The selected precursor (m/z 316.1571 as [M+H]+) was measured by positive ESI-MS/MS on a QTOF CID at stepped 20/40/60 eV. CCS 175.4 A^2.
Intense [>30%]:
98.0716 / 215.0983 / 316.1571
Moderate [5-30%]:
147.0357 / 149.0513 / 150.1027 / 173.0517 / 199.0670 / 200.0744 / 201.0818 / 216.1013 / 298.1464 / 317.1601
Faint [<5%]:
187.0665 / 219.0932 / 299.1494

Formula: C16H18FN5O
Rdbe: 10
Groups: alcohol; aniline nitrogen; nitrile; benzene ring; piperidine; aryl fluoride
Smiles: Cn1cnnc1CC1(O)CCCN(c2ccc(C#N)cc2F)C1
